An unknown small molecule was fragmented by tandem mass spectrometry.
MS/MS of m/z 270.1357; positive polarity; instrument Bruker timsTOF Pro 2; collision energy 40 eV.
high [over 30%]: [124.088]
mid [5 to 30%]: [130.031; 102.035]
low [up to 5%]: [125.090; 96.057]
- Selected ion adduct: [M+H]+
- Monoisotopic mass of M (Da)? 269.1277
- What's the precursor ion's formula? C14H16N5O+
- m/z 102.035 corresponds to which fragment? C7H4N+
- Single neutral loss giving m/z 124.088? C8H6N2O
- MolecularFormula: C14H15N5O
- Structure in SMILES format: N(CCc1nnc(C)n1C)C(=O)c1cccc(C#N)c1
